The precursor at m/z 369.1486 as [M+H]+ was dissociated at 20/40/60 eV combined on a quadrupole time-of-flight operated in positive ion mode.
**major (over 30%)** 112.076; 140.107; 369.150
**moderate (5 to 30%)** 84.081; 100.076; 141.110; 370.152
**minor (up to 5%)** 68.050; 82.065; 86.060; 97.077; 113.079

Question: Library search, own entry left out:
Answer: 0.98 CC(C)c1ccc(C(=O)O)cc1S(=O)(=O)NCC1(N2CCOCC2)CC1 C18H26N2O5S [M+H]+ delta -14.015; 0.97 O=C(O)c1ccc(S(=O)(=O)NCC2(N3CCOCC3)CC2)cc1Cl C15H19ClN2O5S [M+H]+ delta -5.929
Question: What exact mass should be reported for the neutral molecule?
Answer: 368.1406
Question: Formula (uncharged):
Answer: C17H24N2O5S
Question: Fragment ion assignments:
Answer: 140.107 C8H14NO+, 112.076 C6H10NO+, 100.076 C5H10NO+, 84.081 C5H10N+
Question: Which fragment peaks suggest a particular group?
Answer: 100.076 = methylene-morpholinium
Question: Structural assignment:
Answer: Cc1cc(C(=O)O)cc(S(=O)(=O)NCC2(N3CCOCC3)CC2)c1C
